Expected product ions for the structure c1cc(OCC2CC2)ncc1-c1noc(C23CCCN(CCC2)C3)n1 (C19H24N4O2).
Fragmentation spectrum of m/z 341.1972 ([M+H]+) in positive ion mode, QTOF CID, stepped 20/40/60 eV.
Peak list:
- Big peaks: 124.1128	341.1976
- Mid-size peaks: 82.0653	96.0813	97.0889	110.0972	148.0513	287.1501
- Small peaks: 84.0810	95.0862	120.0561	136.0514
CCS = 199.6
